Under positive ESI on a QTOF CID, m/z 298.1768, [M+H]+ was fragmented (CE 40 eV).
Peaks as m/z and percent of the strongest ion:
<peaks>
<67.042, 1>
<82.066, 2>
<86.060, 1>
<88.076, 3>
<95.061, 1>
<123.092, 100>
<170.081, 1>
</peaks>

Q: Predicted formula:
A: C14H23N3O4
Q: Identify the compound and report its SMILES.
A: COCCN(CC(=O)OC)C(=O)C(C)n1nc(C)cc1C
